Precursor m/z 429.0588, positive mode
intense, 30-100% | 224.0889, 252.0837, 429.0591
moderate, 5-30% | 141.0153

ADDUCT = [M+H]+
NEUTRAL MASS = 428.0506
FORMULA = C19H16Cl2F2N2O3
FRAGMENTS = 252.0837 C13H12F2NO2+; 224.0889 C12H12F2NO+; 141.0153 C7H3F2O+
SMILES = O=C(Nc1cc(Cl)c(O)c(Cl)c1)C1CCN(C(=O)c2ccc(F)cc2F)CC1
INSTRUMENT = Bruker timsTOF Pro 2
COLLISION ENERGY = 20 eV
CCS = 198.2
